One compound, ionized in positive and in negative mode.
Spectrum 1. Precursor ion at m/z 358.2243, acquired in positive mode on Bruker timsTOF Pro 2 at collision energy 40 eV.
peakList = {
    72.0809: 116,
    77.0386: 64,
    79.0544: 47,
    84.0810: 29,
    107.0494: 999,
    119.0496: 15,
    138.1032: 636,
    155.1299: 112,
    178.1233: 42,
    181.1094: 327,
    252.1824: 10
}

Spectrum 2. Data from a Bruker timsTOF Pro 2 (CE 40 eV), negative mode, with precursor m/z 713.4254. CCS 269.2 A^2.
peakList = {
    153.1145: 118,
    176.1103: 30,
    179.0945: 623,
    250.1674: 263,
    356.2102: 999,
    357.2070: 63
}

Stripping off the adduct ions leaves 357.2170 from 358.2243 as [M+H]+; 357.2163 from 713.4254 as [2M-H]-.
FORMULA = C19H27N5O2
FRAGMENTS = from the [M+H]+ precursor, 181.1094 C8H13N4O+, 155.1299 C7H15N4+, 138.1032 C7H12N3+, 107.0494 C7H7O+, 72.0809 C4H10N+
SMILES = CC(C)(C)c1nc(CNC(=O)N2Cc3ccccc3OC(C)(C)C2)n[nH]1
